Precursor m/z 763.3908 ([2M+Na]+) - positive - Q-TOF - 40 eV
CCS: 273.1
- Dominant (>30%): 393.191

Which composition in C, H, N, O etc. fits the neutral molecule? C20H26N4O3. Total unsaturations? 10.
